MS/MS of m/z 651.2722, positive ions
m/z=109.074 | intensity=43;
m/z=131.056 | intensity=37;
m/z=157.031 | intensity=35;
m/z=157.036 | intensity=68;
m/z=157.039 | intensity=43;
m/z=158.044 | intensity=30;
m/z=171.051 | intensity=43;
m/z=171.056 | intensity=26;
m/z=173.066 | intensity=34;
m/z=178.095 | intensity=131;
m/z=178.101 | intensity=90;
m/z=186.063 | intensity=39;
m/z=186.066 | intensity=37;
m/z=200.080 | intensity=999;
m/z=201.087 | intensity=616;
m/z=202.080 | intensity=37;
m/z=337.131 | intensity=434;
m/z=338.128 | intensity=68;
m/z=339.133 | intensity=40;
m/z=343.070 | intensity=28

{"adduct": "[2M+Na]+", "formula": "C13H22N4O3S", "precursor_ion": "C26H44N8NaO6S2+", "fragments": "337.131 C13H22N4NaO3S+; 200.080 C9H11N3NaO+; 178.101 C6H16N3OS+", "name": "2-[(diethylsulfamoyl)(methyl)amino]-N-(5-methylpyridin-2-yl)acetamide", "smiles": "CCN(CC)S(=O)(=O)N(C)CC(=O)Nc1ccc(C)cn1", "instrument": "Bruker timsTOF Pro 2", "collision_energy": "60 eV", "ccs": "248.1"}
